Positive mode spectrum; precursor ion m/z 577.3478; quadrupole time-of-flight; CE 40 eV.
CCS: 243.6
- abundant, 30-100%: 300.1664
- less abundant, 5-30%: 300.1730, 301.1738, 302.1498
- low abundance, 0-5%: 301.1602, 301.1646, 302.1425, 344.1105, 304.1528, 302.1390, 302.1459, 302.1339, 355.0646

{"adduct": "[2M+Na]+", "formula": "C15H23N3O2"}
